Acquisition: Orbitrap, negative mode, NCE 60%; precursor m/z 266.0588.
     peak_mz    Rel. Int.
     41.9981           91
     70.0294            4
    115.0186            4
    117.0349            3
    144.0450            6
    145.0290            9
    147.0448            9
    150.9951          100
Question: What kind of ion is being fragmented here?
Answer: [M-H]-
Question: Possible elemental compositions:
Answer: C13H14ClNO3 (-0.5 ppm), C8H11F2N3O5 (-2.2 ppm), C12H6FN7 (-3.0 ppm), C10H15ClFNO4 (-4.8 ppm), C7H14F4NO3P (+5.0 ppm); 16 CHNOPSFCl formulas within 5 ppm
Question: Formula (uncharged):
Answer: C13H14ClNO3
Question: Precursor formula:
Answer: C13H13ClNO3-
Question: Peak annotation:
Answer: 150.9951 C8H4ClO-; 147.0448 C9H7O2-; 145.0290 C9H5O2-; 144.0450 C9H6NO-; 117.0349 C8H5O-; 115.0186 C8H3O-; 70.0294 C3H4NO-; 41.9981 CNO-
Question: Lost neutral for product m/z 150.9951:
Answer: C5H9NO2
Question: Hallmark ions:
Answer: 41.9981 = cyanate
Question: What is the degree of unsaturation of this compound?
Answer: 7
Question: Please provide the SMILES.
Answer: CC(C)(O)CNC(=O)c1ccc(Cl)c2occc12
